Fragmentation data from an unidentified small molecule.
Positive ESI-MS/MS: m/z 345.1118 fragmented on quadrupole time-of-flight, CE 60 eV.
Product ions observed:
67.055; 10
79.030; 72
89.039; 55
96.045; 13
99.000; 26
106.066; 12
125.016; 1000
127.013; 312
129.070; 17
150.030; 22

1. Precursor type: [M+H]+
2. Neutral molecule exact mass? 344.1040
3. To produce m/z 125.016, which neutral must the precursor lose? C10H12N4O2
4. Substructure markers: 125.016 = chlorobenzyl
5. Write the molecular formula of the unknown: C17H17ClN4O2
6. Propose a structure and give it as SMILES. NC(=O)c1nccnc1C(=O)NC1CCCC1c1ccc(Cl)cc1
7. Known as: N2-[2-(4-chlorophenyl)cyclopentyl]pyrazine-2,3-dicarboxamide
